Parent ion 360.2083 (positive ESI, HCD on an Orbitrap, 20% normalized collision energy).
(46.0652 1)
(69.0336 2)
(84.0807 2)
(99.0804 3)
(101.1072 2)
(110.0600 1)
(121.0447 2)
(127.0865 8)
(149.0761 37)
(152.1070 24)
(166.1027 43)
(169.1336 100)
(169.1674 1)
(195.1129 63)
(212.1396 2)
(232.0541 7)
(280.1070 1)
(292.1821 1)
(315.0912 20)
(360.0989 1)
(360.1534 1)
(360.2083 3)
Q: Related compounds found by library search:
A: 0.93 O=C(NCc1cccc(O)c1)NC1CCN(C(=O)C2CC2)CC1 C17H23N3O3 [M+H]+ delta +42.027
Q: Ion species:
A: [M+H]+
Q: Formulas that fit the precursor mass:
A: C20H26FN3O2 (+0.3 ppm), C15H26F5N3O (+4.0 ppm), C18H31FNO3P (-4.3 ppm), C10H27F2N9OS (-4.8 ppm), C19H31ClFNO2 (-4.8 ppm); 20 CHNOPSFCl formulas within 5 ppm
Q: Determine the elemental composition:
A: C20H26FN3O2
Q: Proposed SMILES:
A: O=C(NCC1(c2ccc(F)cc2)CC1)NC1CCN(C(=O)C2CC2)CC1
